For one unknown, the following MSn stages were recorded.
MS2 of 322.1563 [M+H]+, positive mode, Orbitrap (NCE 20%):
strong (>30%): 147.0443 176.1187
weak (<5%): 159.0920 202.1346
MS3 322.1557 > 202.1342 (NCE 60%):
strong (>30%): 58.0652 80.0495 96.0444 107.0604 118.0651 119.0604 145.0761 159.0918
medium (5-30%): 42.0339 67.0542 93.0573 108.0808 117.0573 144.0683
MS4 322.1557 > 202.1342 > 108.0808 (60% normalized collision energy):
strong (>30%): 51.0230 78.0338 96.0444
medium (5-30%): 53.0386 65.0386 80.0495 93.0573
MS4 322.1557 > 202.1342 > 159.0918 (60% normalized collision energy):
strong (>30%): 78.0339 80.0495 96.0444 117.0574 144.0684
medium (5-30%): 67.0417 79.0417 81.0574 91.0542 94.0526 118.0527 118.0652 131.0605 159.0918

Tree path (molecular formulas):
C19H20N3O2+ -(C7H4O2)-> C12H16N3+ -(C5H6N2)-> C7H10N+
C19H20N3O2+ -(C7H4O2)-> C12H16N3+ -(C2H5N)-> C10H11N2+
1. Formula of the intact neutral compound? C19H19N3O2
2. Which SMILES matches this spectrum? O=C(C=CN1CC2CC1CN2c1ccccn1)c1ccccc1O
